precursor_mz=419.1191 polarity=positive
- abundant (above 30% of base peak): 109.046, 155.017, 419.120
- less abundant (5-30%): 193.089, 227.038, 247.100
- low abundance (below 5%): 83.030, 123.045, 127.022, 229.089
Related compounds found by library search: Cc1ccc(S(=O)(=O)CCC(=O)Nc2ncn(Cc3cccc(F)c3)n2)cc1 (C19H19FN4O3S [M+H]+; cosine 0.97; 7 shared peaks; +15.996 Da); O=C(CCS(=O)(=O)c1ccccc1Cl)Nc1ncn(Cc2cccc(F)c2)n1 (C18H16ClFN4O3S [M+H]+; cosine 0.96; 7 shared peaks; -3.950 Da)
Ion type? [M+H]+
State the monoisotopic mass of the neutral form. 418.1111
Formula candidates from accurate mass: C19H19FN4O4S (+1.7 ppm), C11H23F5N4O3S2 (-3.2 ppm), C12H24Cl2N6O6 (-3.9 ppm), C15H25ClF2N2O5S (-5.4 ppm), C17H19ClN8OS (+6.5 ppm); 232 CHNOPSFCl formulas within 10 ppm
Which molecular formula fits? C19H19FN4O4S
Which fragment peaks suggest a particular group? 109.046 = fluorobenzyl
DBE: 12
Structure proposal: COc1ccc(S(=O)(=O)CCC(=O)Nc2ncn(Cc3cccc(F)c3)n2)cc1
What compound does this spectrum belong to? N-{1-[(3-fluorophenyl)methyl]-1H-1,2,4-triazol-3-yl}-3-(4-methoxybenzenesulfonyl)propanamide
Instrument: Bruker timsTOF Pro 2
Energy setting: 20/40/60 eV combined
CCS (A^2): 203.8
